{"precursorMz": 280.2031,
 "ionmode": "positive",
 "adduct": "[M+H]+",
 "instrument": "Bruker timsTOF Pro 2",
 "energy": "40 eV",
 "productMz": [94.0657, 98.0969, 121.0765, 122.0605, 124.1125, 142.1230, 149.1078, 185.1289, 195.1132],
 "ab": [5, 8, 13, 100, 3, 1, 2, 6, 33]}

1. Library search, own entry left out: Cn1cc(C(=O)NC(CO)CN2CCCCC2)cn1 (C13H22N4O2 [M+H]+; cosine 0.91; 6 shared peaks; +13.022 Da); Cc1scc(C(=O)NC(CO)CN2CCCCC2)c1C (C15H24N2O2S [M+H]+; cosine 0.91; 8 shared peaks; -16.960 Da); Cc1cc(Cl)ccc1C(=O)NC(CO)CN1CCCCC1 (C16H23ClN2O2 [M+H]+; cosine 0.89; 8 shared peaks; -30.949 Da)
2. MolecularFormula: C15H25N3O2
3. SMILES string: Cc1ccc(C(=O)NC(CO)CN2CCCCC2)n1C
